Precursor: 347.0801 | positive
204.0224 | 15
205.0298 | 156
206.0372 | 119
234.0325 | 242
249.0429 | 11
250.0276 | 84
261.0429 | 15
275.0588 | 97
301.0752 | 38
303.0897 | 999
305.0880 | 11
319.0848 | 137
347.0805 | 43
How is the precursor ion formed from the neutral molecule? [M+H]+
Neutral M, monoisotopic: 346.0720
Which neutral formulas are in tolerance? C17H15ClN2O4 (+2.3 ppm), C19H6N8 (+3.7 ppm), C11H16ClN6O3P (+5.3 ppm), C12H15ClF4N2O3 (+6.0 ppm); 111 CHNOPSFCl formulas within 10 ppm
Formula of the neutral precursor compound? C17H15ClN2O4
Assigned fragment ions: 319.0848 C16H16ClN2O3+; 303.0897 C16H16ClN2O2+; 275.0588 C14H12ClN2O2+; 234.0325 C12H9ClNO2+; 206.0372 C11H9ClNO+
Output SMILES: O=C(O)C1CCCN1C(=O)c1ccc(Oc2ccncc2)c(Cl)c1
MS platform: Bruker timsTOF Pro 2
Collision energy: 40 eV
Collision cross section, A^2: 185.5
